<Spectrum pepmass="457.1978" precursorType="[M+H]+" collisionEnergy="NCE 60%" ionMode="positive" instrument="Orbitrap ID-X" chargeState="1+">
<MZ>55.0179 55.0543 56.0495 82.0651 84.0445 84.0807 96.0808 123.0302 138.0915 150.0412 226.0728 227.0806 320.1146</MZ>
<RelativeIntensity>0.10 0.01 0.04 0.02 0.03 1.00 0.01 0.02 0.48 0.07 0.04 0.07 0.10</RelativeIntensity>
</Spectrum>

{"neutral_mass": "456.1910", "precursor_ion": "C25H25N6O3+", "fragments": "320.1146 C17H14N5O2+, 150.0412 C5H4N5O+, 138.0915 C8H12NO+, 84.0807 C5H10N+, 55.0179 C3H3O+", "diagnostic_ions": "84.0807 = tetrahydropyridinium (piperidine type)", "formula": "C25H24N6O3", "rdbe": "17", "groups": "amide, aniline nitrogen, benzene ring, piperidine, imidazole, pyrimidine", "smiles": "c1(=O)n(-c2ccc(Oc3ccccc3)cc2)c2c(N)ncnc2n1C1CCCN(C(=O)C=C)C1"}
